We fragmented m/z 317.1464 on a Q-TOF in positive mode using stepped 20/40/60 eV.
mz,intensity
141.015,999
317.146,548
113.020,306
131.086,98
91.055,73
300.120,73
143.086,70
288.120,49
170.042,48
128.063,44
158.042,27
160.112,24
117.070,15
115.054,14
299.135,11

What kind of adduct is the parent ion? [M+H]+. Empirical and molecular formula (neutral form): C18H18F2N2O. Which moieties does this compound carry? amide; primary amine; benzene ring; pyrrolidine; aryl fluoride. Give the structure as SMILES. c1(C(=O)N2CC(CN)C(c3ccccc3)C2)cc(F)ccc1F.
